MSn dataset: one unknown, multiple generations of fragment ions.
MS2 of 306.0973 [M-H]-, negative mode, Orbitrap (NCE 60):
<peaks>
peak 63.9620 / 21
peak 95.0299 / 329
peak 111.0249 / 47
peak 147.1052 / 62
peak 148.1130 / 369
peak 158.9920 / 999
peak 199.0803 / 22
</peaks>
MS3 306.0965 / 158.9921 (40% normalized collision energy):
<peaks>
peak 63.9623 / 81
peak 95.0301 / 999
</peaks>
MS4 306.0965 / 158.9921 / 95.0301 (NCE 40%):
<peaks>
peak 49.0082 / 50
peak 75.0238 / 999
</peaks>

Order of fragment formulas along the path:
C16H17FNO2S-, minus C10H13N gives C6H4FO2S-, minus O2S gives C6H4F-
FORMULA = C16H18FNO2S
SMILES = c1cc(CCCC)ccc1NS(=O)(=O)c1ccc(F)cc1
